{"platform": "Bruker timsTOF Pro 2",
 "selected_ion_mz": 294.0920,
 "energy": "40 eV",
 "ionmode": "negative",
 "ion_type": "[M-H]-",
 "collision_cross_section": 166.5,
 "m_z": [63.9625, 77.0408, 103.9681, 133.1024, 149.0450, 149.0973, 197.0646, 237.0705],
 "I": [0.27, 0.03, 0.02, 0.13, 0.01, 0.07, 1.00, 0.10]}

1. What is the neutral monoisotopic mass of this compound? 295.0991
2. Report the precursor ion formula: C13H16N3O3S-
3. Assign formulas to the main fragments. 197.0646 C10H13O2S-, 133.1024 C10H13-, 77.0408 C6H5-, 63.9625 O2S-
4. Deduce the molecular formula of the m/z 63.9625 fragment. O2S-
5. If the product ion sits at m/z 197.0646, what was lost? C3H3N3O
6. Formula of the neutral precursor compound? C13H17N3O3S
7. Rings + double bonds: 7
8. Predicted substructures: aniline nitrogen; sulfonamide; benzene ring
9. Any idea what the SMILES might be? Cc1nc(NS(=O)(=O)c2ccccc2C(C)(C)C)no1
